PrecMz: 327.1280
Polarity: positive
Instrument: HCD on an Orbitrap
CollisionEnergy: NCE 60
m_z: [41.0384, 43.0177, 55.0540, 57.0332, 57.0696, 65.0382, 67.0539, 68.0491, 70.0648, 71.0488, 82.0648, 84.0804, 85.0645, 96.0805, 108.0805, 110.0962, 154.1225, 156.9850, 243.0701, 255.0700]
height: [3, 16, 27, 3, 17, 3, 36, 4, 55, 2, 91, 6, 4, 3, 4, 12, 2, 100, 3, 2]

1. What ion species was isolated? [M+H]+
2. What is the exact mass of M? 326.1197
3. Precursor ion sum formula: C16H21ClFN2O2+
4. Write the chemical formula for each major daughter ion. 156.9850 C7H3ClFO+; 82.0648 C5H8N+; 70.0648 C4H8N+; 67.0539 C5H7+; 55.0540 C4H7+
5. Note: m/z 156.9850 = C7H3ClFO+
6. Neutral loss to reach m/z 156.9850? C9H18N2O
7. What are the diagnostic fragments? 70.0648 = pyrrolinium (proline/pyrrolidine immonium), 57.0696 = butyl cation
8. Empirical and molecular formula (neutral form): C16H20ClFN2O2
9. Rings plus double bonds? 7
10. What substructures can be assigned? amide, tertiary amine, benzene ring, pyrrolidine, aryl fluoride, aryl chloride
11. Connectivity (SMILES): O=C(NC1CCN(C2CCOCC2)C1)c1ccc(F)cc1Cl
